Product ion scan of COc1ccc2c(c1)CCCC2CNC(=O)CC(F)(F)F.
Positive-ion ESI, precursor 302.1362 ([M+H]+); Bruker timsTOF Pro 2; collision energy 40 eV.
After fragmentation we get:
strong (>30%): 160.0887 [C11H12O+] 175.1124
medium (5-30%): 91.0545 [C7H7+] 105.0702 [C8H9+] 121.0654 128.0628 133.0648 [C9H9O+] 143.0861 [C11H11+] 145.0652 [C10H9O+] 146.0730 [C10H10O+] 147.0802 [C10H11O+]
weak (<5%): 107.0495 [C7H7O+] 117.0703 [C9H9+] 129.0694 [C10H9+] 131.0498 144.0930 [C11H12+] 158.0729 [C11H10O+] 173.0968
CCS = 162.3
